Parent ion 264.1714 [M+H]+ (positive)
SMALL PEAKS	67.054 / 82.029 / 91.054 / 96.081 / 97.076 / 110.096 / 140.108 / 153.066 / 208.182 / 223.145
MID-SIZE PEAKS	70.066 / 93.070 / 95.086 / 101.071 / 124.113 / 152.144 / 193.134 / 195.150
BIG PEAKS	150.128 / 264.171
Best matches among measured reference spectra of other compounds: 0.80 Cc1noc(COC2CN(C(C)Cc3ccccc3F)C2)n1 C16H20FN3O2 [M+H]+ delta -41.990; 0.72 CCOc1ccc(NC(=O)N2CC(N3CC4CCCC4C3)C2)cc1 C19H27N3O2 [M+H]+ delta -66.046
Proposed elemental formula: C14H21N3O2
Which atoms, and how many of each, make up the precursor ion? C14H22N3O2+
Fragment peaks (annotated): 150.128 C10H16N+; 124.113 C8H14N+; 95.086 C7H11+
Enter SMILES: Cc1noc(COC2CN(CC3CC=CCC3)C2)n1
Chemical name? 5-[({1-[(cyclohex-3-en-1-yl)methyl]azetidin-3-yl}oxy)methyl]-3-methyl-1,2,4-oxadiazole
Instrument: Bruker timsTOF Pro 2
CE: 20 eV
Collision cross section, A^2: 164.2
